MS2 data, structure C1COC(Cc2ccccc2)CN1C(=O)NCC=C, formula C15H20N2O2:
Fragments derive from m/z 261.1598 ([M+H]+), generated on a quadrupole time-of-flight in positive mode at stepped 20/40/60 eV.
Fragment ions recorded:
91.0549 (100, C7H7+), 178.1233 (92, C11H16NO+), 117.0707 (22, C9H9+), 261.1598 (14, C15H21N2O2+), 115.0549 (10, C9H7+), 74.0603 (10, C3H8NO+), 65.0391 (3, C5H5+), 204.1026 (2, C12H14NO2+)
